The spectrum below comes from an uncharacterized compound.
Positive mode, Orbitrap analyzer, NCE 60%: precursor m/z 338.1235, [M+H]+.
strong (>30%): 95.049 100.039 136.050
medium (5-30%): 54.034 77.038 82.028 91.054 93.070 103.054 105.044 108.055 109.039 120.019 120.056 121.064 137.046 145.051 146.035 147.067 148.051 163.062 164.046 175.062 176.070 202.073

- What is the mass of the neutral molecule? 337.1175
- Parent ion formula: C17H16N5O3+
- Assign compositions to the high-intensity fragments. 163.062 C7H7N4O+, 146.035 C7H4N3O+, 95.049 C6H7O+, 91.054 C7H7+, 54.034 C3H4N+
- What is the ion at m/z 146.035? C7H4N3O+
- Formula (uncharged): C17H15N5O3
- List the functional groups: benzene ring, pyrazole, pyrimidine
- What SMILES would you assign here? o1ccc(Cn2cnc3c(cnn3CCOc3ccccc3)c2=O)n1
